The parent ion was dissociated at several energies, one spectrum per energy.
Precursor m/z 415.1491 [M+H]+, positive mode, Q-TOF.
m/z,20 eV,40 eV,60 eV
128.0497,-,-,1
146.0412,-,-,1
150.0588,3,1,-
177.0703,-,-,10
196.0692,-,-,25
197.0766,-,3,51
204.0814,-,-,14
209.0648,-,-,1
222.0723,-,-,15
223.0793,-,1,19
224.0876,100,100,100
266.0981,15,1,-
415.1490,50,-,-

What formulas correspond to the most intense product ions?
266.0981 C17H13FNO+, 224.0876 C15H11FN+, 222.0723 C15H9FN+, 177.0703 C14H9+
Which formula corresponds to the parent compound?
C22H23FN2O3S
Which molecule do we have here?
N-(1,1-dioxo-1lambda6-thian-4-yl)-3-[2-(4-fluorophenyl)-1H-indol-3-yl]propanamide
Canonical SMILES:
O=C(CCc1c(-c2ccc(F)cc2)[nH]c2ccccc12)NC1CCS(=O)(=O)CC1
